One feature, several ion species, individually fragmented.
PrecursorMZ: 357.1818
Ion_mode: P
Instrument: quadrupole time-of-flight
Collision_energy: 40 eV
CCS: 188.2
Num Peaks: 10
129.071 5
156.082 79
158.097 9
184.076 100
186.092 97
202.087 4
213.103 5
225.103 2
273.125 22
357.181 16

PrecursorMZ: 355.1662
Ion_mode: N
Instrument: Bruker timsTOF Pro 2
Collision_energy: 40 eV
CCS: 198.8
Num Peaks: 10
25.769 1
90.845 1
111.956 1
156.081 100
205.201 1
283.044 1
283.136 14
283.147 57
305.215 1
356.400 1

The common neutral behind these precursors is 356.1745 from 357.1818 as [M+H]+; 356.1735 from 355.1662 as [M-H]-.
Assigned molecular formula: C20H24N2O4. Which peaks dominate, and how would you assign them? from the [M+H]+ precursor, 273.125 C15H17N2O3+; 186.092 C12H12NO+; 184.076 C12H10NO+; 158.097 C11H12N+; 156.082 C11H10N+. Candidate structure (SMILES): Cc1ccc2nc(C)c(C(=O)N(CCC(=O)O)C3CCOCC3)cc2c1.
